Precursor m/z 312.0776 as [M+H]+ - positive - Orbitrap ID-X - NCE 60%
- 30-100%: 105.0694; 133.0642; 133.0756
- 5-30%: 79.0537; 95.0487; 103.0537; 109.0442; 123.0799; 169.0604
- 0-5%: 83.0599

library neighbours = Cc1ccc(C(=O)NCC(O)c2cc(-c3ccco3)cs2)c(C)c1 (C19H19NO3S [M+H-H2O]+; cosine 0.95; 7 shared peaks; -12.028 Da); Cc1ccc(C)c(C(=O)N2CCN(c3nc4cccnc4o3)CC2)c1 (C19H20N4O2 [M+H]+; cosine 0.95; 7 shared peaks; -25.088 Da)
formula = C18H14ClNO2
fragments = 133.0642 C9H9O+; 123.0799 C8H11O+; 105.0694 C8H9+; 103.0537 C8H7+
groups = ester, benzene ring, pyridine, aryl chloride
smiles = Cc1ccc(C(=O)Oc2ccc(Cl)c3cccnc23)cc1C
